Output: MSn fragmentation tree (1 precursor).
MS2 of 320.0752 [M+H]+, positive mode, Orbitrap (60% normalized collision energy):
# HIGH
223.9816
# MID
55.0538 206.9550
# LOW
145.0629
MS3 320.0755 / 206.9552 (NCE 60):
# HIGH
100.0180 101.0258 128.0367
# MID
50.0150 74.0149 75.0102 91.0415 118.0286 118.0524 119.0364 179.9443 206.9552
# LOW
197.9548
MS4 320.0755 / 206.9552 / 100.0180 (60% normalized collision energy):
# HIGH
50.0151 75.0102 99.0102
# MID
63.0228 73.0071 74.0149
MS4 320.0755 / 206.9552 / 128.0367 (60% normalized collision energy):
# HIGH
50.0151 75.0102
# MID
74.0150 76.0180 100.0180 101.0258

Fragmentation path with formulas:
C15H19BrN3+, minus C7H15N gives C8H4BrN2+, minus Br gives C8H4N2+
Formula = C15H18BrN3
Smiles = Brc1ccc2ncnc(NC3CCCCCC3)c2c1
